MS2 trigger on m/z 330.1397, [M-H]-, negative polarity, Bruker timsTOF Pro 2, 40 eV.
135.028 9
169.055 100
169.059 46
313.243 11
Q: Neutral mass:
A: 331.1467
Q: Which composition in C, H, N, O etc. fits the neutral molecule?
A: C16H21N5OS
Q: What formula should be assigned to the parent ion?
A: C16H20N5OS-
Q: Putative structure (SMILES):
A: CNC(=O)C(Cc1ccccc1)Sc1nnnn1C1CCCC1
